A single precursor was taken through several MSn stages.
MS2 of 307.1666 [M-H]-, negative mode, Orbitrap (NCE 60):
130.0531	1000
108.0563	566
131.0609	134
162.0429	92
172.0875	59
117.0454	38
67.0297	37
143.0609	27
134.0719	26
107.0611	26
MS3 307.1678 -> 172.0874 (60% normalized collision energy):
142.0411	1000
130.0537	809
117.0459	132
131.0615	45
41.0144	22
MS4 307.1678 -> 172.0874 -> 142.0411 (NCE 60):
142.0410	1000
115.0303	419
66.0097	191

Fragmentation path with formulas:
C17H19N6- -(C7H9N3)-> C10H10N3- -(C2H6)-> C8H4N3-
{"formula": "C17H20N6", "smiles": "Cc1nccc(N2CCN(Cc3nc4ccccc4[nH]3)CC2)n1"}
